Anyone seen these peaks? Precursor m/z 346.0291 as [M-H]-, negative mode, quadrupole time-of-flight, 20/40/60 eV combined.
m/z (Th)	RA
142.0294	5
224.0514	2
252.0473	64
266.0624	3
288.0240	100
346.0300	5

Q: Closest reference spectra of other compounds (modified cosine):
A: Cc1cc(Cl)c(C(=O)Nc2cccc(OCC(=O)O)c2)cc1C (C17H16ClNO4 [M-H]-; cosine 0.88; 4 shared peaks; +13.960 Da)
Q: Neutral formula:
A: C17H11ClFNO4
Q: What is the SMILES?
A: O=C(O)COc1cccc(C=C(Cl)c2nc3cc(F)ccc3o2)c1
